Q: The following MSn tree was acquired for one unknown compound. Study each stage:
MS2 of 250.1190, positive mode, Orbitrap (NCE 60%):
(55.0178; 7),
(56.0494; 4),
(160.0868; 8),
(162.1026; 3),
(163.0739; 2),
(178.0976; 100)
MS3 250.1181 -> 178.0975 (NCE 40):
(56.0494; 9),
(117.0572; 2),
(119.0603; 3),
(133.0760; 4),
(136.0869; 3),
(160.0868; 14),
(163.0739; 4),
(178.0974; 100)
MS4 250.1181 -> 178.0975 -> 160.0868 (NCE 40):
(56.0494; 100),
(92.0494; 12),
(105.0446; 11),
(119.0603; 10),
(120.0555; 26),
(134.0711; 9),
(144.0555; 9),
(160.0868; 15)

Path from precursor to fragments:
C12H16N3O3+ -(C3H4O2)-> C9H12N3O+ -(H2O)-> C9H10N3+
Determine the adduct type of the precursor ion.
[M+H]+
Identify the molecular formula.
C12H15N3O3
Molecular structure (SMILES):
c12nn(C)c(C)c1c(C)cc(=O)n2CCC(=O)O
